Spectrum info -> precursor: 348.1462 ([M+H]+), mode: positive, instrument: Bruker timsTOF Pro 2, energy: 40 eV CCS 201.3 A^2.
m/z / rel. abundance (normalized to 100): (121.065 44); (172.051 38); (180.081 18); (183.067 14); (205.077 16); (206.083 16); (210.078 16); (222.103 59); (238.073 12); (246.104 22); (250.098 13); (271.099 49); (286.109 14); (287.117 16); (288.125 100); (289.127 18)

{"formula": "C19H17N5O2", "smiles": "COC(C(=O)Nc1ccc(-n2cc(C#N)c(N)n2)cc1)c1ccccc1"}
